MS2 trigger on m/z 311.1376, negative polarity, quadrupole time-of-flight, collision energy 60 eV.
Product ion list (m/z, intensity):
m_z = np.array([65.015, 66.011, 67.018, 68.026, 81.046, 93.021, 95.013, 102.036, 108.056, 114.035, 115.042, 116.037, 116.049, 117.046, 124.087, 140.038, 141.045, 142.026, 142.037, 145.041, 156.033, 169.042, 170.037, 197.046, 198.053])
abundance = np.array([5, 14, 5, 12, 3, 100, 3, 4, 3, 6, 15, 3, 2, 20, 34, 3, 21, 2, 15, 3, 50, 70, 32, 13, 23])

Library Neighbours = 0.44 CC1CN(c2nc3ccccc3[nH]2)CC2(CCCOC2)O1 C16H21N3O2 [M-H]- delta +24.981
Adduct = [M-H]-
Neutral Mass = 312.1447
Candidate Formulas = C14H16N8O (+0.5 ppm), C12H25ClN2O5 (-1.0 ppm), C14H24N4S2 (+2.0 ppm), C13H29ClN2S2 (-3.8 ppm), C13H21ClN6O (-5.3 ppm); 35 CHNOPSFCl formulas within 10 ppm
Formula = C14H16N8O
Fragments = 170.037 C9H4N3O-, 124.087 C6H10N3-, 108.056 C5H6N3-, 102.036 C7H4N-, 95.013 C3HN3O-, 93.021 C3HN4-, 68.026 C2H2N3-, 66.011 C2N3-
Rdbe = 11
Groups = amide, benzene ring
Smiles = n1cn(C(C)(C)C)nc1C(=O)Nc1ccccc1-c1nn[nH]n1
